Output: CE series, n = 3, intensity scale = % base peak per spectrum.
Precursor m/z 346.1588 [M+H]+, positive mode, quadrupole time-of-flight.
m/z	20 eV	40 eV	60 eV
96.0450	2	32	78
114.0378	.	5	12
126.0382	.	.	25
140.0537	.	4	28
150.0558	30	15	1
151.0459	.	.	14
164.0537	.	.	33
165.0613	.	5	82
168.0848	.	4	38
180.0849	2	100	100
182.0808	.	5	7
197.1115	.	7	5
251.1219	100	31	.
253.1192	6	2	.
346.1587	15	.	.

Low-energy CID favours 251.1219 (C13H19N2OS+), whereas high-energy CID favours 180.0849 (C10H14NS+).
{"formula": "C18H23N3O2S", "smiles": "Cc1nc(C2CCCN(C(=O)CCn3ccccc3=O)C2)sc1C"}
